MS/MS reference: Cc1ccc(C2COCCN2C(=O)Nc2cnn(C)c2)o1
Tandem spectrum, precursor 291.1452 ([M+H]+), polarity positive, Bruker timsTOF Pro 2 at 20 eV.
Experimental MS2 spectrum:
strong (>30%): 124.0509 [C5H6N3O+] 291.1454 [C14H19N4O3+]
medium (5-30%): 168.1024 [C9H14NO2+] 86.0605 [C4H8NO+] 167.0933 [C7H11N4O+] 72.0447 [C3H6NO+]
weak (<5%): 209.1038 [C9H13N4O2+] 150.0916 [C9H12NO+]
Ion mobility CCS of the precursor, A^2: 172.0
